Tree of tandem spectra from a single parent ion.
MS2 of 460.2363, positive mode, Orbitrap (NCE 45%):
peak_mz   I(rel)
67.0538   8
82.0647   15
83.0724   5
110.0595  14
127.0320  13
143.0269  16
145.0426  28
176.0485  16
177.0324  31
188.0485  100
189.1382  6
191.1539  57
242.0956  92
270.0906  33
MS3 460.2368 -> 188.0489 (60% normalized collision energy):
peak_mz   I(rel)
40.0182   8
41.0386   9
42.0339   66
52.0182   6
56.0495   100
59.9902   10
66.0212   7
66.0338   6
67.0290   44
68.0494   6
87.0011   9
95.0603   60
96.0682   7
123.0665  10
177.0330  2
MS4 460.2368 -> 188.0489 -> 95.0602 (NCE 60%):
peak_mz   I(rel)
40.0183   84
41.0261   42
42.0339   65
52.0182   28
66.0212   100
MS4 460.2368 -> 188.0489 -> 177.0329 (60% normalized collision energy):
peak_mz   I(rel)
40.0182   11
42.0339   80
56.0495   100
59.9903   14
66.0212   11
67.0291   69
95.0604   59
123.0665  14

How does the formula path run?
C23H34N5O3S+ -(C17H24N2O)-> C6H10N3O2S+ -(CH3NO2S)-> C5H7N2+
adduct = [M+H]+
formula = C23H33N5O3S
smiles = CCn1cnc(S(=O)(=O)N2CCC(C(=O)N3CCN(c4cc(C)ccc4C)CC3)CC2)c1
name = 1-(2,5-DIMETHYLPHENYL)-4-{1-[(1-ETHYL-1H-IMIDAZOL-4-YL)SULFONYL]PIPERIDINE-4-CARBONYL}PIPERAZINE
